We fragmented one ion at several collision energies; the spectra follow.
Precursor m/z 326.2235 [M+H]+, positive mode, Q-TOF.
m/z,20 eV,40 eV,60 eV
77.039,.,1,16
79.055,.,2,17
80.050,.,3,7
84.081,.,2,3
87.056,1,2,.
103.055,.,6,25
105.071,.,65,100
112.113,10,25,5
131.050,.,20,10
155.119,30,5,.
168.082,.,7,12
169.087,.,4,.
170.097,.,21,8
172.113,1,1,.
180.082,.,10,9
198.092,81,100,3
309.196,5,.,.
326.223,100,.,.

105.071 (C8H9+) becomes the base peak at high energy, while 326.223 (C20H28N3O+) holds that role at low energy.
Question: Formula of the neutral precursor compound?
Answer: C20H27N3O
Question: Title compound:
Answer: 1-{1-[1-(2-phenylethyl)-1H-pyrrole-2-carbonyl]piperidin-3-yl}ethan-1-amine
Question: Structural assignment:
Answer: CC(N)C1CCCN(C(=O)c2cccn2CCc2ccccc2)C1
